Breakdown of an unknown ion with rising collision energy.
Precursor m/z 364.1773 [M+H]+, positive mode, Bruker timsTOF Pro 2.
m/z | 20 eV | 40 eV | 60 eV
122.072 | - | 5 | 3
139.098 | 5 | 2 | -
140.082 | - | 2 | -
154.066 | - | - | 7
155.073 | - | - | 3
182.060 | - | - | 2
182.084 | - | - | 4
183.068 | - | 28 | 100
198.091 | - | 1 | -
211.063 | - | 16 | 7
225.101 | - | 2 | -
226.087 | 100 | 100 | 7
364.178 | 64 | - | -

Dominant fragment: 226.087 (C14H12NO2+) at low energy, 183.068 (C10H7N4+) at high energy.
Fragment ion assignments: 226.087 C14H12NO2+, 211.063 C11H7N4O+, 183.068 C10H7N4+
Provide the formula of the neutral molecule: C20H21N5O2
Enter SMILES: COc1cccc(Nc2ccccc2C(=O)NC2CCc3ncnn3C2)c1
